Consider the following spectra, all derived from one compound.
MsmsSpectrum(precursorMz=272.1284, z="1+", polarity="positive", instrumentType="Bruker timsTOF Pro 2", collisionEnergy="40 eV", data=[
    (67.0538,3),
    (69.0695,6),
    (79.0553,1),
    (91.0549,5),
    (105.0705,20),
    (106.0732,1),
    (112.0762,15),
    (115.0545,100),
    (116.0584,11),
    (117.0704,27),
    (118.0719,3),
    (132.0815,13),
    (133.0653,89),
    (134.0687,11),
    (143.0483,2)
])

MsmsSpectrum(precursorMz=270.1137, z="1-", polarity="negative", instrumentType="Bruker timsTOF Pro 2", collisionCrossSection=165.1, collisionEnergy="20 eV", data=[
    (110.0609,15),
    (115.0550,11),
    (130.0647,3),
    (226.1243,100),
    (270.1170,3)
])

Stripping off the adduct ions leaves 271.1211 from 272.1284 as [M+H]+; 271.1210 from 270.1137 as [M-H]-.
Formula	C16H17NO3
Fragments	from the [M-H]- precursor, 226.1243 C15H16NO-, 130.0647 C9H8N-, 115.0550 C9H7-, 110.0609 C6H8NO-
Smiles	c12ccccc1C(C(=O)O)CC2NC(=O)C1CC=CC1
Name	3-(cyclopent-3-ene-1-amido)-2,3-dihydro-1H-indene-1-carboxylic acid
